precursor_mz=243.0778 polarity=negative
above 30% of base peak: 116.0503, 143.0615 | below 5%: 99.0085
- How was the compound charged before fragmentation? [M-H]-
- Possible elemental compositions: C13H12N2O3 (+1.2 ppm), C6H18ClN4O2P (-2.1 ppm), C8H12F4N2O2 (+6.5 ppm); 21 CHNOPSFCl formulas within 10 ppm
- What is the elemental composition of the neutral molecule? C13H12N2O3
- Fragment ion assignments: 143.0615 C9H7N2-, 99.0085 C4H3O3-
- Name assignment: 3-[(quinolin-3-yl)carbamoyl]propanoic acid
- Please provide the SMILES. O=C(O)CCC(=O)Nc1cnc2ccccc2c1
- MS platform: Bruker timsTOF Pro 2
- Collision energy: 40 eV
- CCS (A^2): 155.7
